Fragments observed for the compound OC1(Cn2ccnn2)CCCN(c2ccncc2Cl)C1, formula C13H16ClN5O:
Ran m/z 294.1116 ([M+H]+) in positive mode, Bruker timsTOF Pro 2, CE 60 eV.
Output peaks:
78.035:15 105.045:6 113.003:41 114.011:31 119.061:12 127.019:30 128.027:12 129.022:15 131.061:5 133.077:21 140.027:9 141.022:100 147.092:6 155.037:13 167.038:10 209.084:8
Ion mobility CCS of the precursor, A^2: 160.5
